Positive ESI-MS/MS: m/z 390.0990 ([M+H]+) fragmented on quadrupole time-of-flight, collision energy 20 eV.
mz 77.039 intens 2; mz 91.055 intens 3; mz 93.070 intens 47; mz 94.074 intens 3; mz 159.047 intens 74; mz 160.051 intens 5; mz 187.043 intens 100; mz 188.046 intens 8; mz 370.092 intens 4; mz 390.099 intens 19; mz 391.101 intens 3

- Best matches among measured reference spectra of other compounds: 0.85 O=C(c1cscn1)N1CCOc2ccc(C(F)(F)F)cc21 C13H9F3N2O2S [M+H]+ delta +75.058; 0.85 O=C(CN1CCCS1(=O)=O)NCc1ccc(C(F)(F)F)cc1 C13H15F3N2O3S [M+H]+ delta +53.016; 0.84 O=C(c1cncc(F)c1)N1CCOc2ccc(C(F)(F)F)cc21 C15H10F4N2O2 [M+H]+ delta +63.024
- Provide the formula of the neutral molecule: C17H18F3NO4S
- Determine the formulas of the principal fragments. 370.092 C17H18F2NO4S+; 187.043 C8H11O3S+; 159.047 C7H11O2S+; 93.070 C7H9+; 91.055 C7H7+
- SMILES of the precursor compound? O=C(C1CC12CCS(=O)(=O)CC2)N1CCOc2ccc(C(F)(F)F)cc21
